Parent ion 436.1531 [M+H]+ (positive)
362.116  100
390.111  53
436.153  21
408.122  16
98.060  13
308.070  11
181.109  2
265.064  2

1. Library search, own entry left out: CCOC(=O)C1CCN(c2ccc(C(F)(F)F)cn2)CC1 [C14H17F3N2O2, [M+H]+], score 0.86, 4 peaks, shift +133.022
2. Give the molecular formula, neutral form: C20H25N3O6S
3. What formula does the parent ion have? C20H26N3O6S+
4. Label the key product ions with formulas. 408.122 C18H22N3O6S+, 390.111 C18H20N3O5S+, 362.116 C17H20N3O4S+, 308.070 C13H14N3O4S+, 98.060 C5H8NO+
5. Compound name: ETHYL 1-{[3-(PYRROLIDINE-1-CARBONYL)-1,2-BENZOXAZOL-5-YL]SULFONYL}PIPERIDINE-4-CARBOXYLATE
6. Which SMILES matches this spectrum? CCOC(=O)C1CCN(S(=O)(=O)c2ccc3onc(C(=O)N4CCCC4)c3c2)CC1
7. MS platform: Orbitrap ID-X
8. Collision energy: NCE 20%
